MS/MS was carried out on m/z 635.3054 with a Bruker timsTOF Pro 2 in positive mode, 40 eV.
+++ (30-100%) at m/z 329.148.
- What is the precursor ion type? [2M+Na]+
- Candidate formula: C16H22N2O4
- Compute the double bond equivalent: 7
